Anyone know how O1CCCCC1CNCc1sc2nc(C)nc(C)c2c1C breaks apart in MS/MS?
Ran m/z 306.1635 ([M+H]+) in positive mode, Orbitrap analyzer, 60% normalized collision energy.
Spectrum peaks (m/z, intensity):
productMz = [65.0386, 79.0542, 91.0542, 106.0651, 109.0106, 116.0495, 117.0573, 123.0263, 149.0167, 149.0295, 150.0372, 157.0760, 158.0839, 164.0529, 179.0639, 191.0638]
rel_int = [4, 3, 7, 3, 5, 3, 8, 6, 2, 3, 49, 4, 4, 16, 5, 100]
assignment = ["C5H5+", "C6H7+", "", "", "", "", "", "", "", "", "", "", "", "", "C9H11N2S+", "C10H11N2S+"]
